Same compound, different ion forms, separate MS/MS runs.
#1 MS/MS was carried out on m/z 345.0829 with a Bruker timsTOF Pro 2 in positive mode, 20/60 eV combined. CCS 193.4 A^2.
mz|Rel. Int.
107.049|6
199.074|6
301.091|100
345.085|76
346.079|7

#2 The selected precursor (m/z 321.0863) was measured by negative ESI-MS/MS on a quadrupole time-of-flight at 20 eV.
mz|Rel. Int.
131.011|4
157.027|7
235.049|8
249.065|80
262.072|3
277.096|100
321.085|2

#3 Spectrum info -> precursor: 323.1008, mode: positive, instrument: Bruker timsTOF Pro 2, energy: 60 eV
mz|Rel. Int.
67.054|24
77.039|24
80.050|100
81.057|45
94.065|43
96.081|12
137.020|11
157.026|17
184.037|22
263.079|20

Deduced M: 322.0937 from 345.0829 as [M+Na]+; 322.0936 from 321.0863 as [M-H]-; 322.0935 from 323.1008 as [M+H]+.
formula: C16H13F3N2O2
fragments: from the [M-H]- precursor, 277.096 C15H12F3N2-; 249.065 C13H8F3N2-; 235.049 C12H6F3N2-; 157.027 C8H4F3-; 131.011 C6H2F3-
smiles: Fc1c(F)cc(C=Cc2ncc(C(=O)O)c(C(C)C)n2)cc1F
name: 4-(propan-2-yl)-2-[2-(3,4,5-trifluorophenyl)ethenyl]pyrimidine-5-carboxylic acid
